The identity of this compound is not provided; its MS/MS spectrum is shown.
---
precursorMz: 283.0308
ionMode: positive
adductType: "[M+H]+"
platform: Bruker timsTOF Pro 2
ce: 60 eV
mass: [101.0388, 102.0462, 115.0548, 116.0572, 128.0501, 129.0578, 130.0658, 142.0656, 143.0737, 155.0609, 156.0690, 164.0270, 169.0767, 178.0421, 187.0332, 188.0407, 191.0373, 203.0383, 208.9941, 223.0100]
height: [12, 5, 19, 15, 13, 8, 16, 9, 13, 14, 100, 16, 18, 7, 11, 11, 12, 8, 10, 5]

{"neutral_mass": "282.0230", "fragments": "223.0100 C10H8ClN2S+, 208.9941 C9H6ClN2S+, 191.0373 C10H8ClN2+, 188.0407 C10H8N2S+, 187.0332 C10H7N2S+, 156.0690 C10H8N2+, 155.0609 C10H7N2+, 142.0656 C10H8N+", "neutral_losses": "C2H4O2 (acetic acid) to 223.0100; C3H6O2 (C3H6O2 (methyl acetate or propionic acid)) to 208.9941", "formula": "C12H11ClN2O2S", "name": "2-{[1-(3-chloro-2-methylphenyl)-1H-imidazol-2-yl]sulfanyl}acetic acid", "smiles": "C(Sc1nccn1-c1cccc(Cl)c1C)C(=O)O"}
